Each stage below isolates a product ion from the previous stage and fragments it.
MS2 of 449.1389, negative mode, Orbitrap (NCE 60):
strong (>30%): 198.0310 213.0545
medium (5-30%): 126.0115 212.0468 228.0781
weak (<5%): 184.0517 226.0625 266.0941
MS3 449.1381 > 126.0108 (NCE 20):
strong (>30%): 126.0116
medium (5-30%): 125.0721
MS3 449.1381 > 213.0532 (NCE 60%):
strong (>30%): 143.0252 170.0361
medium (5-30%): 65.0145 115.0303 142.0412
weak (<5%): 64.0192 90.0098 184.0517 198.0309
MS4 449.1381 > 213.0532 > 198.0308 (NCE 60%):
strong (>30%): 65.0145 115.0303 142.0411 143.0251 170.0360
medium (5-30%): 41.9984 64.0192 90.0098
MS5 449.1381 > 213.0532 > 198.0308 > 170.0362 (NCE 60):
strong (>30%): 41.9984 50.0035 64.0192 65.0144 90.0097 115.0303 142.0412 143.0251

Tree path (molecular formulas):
C24H22ClN4O3- -(C18H17N3O3)-> C6H5ClN-
{"adduct": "[M-H]-", "formula": "C24H23ClN4O3", "name": "N-(3-CHLOROPHENYL)-1-(3-CYANO-6,7-DIMETHOXYQUINOLIN-4-YL)PIPERIDINE-4-CARBOXAMIDE", "smiles": "COc1cc2ncc(C#N)c(N3CCC(C(=O)Nc4cccc(Cl)c4)CC3)c2cc1OC"}
